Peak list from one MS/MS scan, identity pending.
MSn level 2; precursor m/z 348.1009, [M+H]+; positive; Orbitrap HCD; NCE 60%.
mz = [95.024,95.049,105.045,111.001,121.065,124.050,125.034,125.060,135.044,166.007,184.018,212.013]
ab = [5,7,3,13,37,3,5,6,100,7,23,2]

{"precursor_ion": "C16H18N3O4S+", "fragments": "184.018 C6H6N3O2S+; 135.044 C8H7O2+; 121.065 C8H9O+", "diagnostic_ions": "135.044 = methylenedioxybenzyl or methoxybenzoyl", "formula": "C16H17N3O4S", "name": "ethyl 4-amino-2-({2-[4-(methyloxy)phenyl]-2-oxoethyl}sulfanyl)pyrimidine-5-carboxylate", "smiles": "CCOC(=O)c1cnc(SCC(=O)c2ccc(OC)cc2)nc1N"}
